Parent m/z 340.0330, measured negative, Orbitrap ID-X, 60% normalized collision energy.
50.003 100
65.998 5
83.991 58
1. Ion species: [M-H]-
2. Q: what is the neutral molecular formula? C14H13ClFN3O2S
3. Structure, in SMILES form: c1(Cl)cc(CNC(=O)c2csc(C(=O)NCC)n2)ccc1F
